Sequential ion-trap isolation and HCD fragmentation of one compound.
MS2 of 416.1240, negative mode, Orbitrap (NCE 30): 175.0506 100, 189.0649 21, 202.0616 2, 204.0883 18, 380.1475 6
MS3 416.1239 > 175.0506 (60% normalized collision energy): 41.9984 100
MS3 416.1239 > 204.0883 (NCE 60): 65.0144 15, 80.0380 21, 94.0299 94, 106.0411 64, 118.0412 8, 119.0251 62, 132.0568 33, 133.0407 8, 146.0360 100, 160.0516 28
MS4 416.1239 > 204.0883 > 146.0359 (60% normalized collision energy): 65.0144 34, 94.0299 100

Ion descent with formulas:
C18H19ClN7O3- -(C9H9ClN2O2)-> C9H10N5O- -(C2H6N2)-> C7H4N3O-
{"adduct": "[M+Cl]-", "formula": "C18H19N7O3", "smiles": "COc1ccc(NC(=O)NCc2cccc(C(N)=O)c2)cc1-n1nnnc1C"}
